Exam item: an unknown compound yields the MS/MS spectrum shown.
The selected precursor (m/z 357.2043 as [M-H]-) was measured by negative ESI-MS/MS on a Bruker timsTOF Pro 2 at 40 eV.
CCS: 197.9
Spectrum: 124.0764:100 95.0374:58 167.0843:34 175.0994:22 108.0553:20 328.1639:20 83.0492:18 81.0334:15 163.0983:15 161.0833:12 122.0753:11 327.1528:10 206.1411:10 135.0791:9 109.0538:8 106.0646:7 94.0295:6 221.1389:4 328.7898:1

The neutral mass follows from [M-H]- as 357.2043 + 1.0073 = 358.2116 Da.
Elemental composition C18H26N6O2 (-0.4 ppm, RDBE 9), picked from 39 formulas within 10 ppm.
Interpretation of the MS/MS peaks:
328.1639 C16H20N6O2-, loss of C2H5
175.0994 C9H11N4-, loss of C9H14N2O2
167.0843 C8H11N2O2-, loss of C10H14N4
163.0983 C8H11N4-, loss of C10H14N2O2
124.0764 C7H10NO-, loss of C11H15N5O
108.0553 C5H6N3-, loss of C13H19N3O2
81.0334 C5H5O-, loss of C13H20N6O
Cleavage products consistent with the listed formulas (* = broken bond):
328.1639 *Cc1onc(C)c1C(=O)N1CC2(CN(C)CC2c2nnc(C)[nH]2)C1
167.0843 *N(*)C(=O)c1c(C)noc1CCC
163.0983 *C1(*)CN(C)CC1c1nnc(C)[nH]1
124.0764 *c1c(C)noc1CCC
Solution: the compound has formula C18H26N6O2 and SMILES CCCc1onc(C)c1C(=O)N1CC2(CN(C)CC2c2nnc(C)[nH]2)C1.
